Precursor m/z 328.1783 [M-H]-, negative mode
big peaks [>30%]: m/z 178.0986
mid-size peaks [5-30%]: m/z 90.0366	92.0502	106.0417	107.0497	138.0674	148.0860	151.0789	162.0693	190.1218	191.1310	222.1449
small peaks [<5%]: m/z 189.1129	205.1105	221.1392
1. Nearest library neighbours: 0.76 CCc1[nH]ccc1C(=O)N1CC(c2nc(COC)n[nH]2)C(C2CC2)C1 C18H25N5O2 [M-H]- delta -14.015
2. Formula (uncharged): C17H23N5O2
3. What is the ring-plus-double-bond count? 9
4. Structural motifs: amide, methoxy, pyrrolidine
5. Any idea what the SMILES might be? COCc1n[nH]c(C2CN(C(=O)c3cc[nH]c3C)CC2C2CC2)n1
6. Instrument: Bruker timsTOF Pro 2
7. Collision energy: 60 eV
8. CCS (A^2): 190.5
